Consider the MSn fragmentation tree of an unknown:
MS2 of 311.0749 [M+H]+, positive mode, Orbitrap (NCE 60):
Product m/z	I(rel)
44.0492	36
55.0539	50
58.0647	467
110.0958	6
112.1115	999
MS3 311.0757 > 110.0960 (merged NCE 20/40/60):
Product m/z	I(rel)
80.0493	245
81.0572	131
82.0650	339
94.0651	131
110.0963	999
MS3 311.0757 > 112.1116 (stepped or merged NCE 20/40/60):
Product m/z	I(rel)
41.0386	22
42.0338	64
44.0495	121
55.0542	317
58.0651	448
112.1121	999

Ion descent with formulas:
C14H20BrN2O+ -(C7H8BrNO)-> C7H12N+
C14H20BrN2O+ -(C7H6BrNO)-> C7H14N+
1. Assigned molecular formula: C14H19BrN2O
2. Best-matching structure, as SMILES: O=C(CN1CCCCCC1)Nc1ccc(Br)cc1
